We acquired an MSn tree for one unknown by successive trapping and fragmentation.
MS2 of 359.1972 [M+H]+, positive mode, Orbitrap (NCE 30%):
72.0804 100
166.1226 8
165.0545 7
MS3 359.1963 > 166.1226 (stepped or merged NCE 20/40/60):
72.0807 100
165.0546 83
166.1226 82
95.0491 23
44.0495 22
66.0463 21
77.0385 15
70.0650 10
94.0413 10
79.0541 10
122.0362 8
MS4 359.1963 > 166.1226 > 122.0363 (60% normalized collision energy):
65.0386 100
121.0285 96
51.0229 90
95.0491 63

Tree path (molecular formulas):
C20H27N2O4+ -(C10H11NO3)-> C10H16NO+
formula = C20H26N2O4
class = Benzenoids > Benzene and substituted derivatives > Benzoic acids and derivatives
smiles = c1(CNC(=O)c2ccc(OC)c(OC)c2)ccc(OCCN(C)C)cc1
name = Itopride
